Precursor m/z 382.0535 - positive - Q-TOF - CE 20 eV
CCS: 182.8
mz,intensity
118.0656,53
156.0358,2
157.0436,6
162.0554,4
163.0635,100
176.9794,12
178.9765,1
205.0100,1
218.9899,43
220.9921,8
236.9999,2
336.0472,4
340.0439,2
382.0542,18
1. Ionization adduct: [M+H]+
2. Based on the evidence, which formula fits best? C15H15N3O5S2
3. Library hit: 1-[(2-acetamido-4-methyl-1,3-thiazol-5-yl)sulfonyl]-2,3-dihydro-1H-indole-2-carboxylic acid
4. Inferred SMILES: c12ccccc1CC(C(=O)O)N2S(=O)(=O)c1sc(NC(C)=O)nc1C
